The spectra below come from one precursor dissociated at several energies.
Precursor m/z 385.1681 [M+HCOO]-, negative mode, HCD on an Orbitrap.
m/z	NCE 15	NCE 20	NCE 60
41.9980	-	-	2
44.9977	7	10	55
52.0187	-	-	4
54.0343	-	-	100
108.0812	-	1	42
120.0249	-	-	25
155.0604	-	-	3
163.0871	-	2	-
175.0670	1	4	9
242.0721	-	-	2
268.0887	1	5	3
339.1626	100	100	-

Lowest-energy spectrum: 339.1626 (C19H20FN4O-) on top. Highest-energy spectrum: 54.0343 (C3H4N-) on top.
{"fragments": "339.1626 C19H20FN4O-; 108.0812 C7H10N-; 54.0343 C3H4N-", "formula": "C19H21FN4O", "smiles": "Cn1nc(-c2ccc(F)cc2)cc1C(=O)NCC#CCN1CCCC1"}
